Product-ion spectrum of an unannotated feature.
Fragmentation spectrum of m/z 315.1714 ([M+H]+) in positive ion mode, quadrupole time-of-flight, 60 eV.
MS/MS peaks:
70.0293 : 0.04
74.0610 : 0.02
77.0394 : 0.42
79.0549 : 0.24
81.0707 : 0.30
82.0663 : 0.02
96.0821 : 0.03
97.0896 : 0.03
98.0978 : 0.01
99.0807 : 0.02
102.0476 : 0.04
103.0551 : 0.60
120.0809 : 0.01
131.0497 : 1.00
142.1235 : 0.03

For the [M+H]+ case the neutral comes to 315.1714 - 1.0073 = 314.1641 Da.
Accurate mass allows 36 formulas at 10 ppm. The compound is C18H22N2O3 (+3.4 ppm, 9 rings plus double bonds).
Can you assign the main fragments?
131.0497 C9H7O+, loss of C9H16N2O2
103.0551 C8H7+, loss of C10H16N2O3
81.0707 C6H9+, loss of C12H14N2O3
79.0549 C6H7+, loss of C12H16N2O3
77.0394 C6H5+, loss of C12H18N2O3; phenyl
Substructure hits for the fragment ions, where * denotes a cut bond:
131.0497 *Cc1coc2ccccc12
81.0707 *CC1(*)CCCC1
79.0549 *CC1(*)CCCC1
The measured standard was N-[(1-benzofuran-3-yl)methyl]-6-oxa-9-azaspiro[4.5]decane-9-carboxamide (C18H22N2O3), SMILES O=C(NCc1coc2ccccc12)N1CCOC2(CCCC2)C1.
